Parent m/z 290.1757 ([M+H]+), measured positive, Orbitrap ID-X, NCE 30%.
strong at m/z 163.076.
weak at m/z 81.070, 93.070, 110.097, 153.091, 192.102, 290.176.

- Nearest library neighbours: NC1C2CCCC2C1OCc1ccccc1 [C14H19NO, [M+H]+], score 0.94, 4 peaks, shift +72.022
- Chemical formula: C17H23NO3
- What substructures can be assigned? amide, benzene ring, piperidine
- In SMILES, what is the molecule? CCOc1cc(C(=O)N2CCC3(CCO3)CC2)ccc1C
